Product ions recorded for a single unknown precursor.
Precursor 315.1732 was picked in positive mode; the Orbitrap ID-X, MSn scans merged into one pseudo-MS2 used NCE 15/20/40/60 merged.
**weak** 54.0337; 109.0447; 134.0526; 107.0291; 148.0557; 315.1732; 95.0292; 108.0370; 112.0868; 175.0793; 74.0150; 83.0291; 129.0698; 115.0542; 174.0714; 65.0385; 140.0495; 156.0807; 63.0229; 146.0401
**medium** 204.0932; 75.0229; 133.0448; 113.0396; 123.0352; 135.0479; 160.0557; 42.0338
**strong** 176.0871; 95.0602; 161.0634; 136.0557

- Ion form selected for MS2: [M+H]+
- What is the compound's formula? C16H19FN6
- Annotated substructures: secondary amine, benzene ring, pyrazole, aryl fluoride
- Write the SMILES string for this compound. Cc1c(C(C)NCc2cnn(C)c2)nnn1-c1ccc(F)cc1
